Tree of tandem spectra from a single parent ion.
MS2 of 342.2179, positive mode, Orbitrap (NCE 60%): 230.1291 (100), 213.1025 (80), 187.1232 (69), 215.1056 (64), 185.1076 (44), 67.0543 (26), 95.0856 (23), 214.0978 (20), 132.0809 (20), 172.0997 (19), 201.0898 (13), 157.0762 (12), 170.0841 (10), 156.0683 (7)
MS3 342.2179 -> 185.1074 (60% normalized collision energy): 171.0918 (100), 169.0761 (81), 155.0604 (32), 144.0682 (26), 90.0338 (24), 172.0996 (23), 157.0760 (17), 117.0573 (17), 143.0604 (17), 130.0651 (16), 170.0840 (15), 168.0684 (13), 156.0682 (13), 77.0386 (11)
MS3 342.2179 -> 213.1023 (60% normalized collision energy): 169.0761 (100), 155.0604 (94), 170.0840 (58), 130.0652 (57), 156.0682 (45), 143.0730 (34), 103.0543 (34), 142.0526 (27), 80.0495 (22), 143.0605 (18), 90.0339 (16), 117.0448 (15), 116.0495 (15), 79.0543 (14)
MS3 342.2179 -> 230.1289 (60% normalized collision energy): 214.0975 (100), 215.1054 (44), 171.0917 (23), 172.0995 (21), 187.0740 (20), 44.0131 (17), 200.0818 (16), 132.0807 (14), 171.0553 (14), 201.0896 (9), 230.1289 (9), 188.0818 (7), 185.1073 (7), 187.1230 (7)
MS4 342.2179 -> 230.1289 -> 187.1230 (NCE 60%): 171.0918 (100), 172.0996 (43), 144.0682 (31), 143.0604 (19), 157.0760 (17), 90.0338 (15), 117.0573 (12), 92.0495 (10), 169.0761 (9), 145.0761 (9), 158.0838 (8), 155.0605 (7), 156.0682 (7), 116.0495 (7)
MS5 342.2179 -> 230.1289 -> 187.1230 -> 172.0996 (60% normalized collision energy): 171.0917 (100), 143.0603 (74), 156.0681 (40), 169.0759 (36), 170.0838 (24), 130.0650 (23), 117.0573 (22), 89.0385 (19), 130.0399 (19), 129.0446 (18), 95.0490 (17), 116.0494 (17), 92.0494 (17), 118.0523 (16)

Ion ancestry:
C20H28N3O2+ -(C8H15NO2)-> C12H13N2+
C20H28N3O2+ -(C7H15NO)-> C13H13N2O+
C20H28N3O2+ -(C7H12O)-> C13H16N3O+ -(CHNO)-> C12H15N2+ -(CH3)-> C11H12N2+
1. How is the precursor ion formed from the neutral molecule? [M+H]+
2. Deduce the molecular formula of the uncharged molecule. C20H27N3O2
3. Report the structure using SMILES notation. CCc1nc2ccc(C(=O)NC3CCC(CO)CC3)cc2nc1CC
